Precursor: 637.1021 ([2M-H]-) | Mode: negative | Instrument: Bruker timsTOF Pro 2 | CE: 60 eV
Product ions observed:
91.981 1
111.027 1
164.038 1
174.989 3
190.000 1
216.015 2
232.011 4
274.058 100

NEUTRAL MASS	319.0548
FORMULA	C12H17NO5S2
SMILES	Cc1cc(C)c(S(=O)(=O)N2CCOCC2CC(=O)O)s1
